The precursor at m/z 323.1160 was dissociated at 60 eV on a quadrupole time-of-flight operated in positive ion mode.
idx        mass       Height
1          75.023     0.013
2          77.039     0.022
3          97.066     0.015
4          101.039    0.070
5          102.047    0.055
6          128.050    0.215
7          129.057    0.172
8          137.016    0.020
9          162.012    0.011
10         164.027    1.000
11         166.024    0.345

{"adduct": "[M+H]+", "diagnostic_ions": "77.039 = phenyl", "formula": "C16H19ClN2O3", "smiles": "O=C(Cc1c[nH]c2ccc(Cl)cc12)NC1(CO)CCOCC1"}
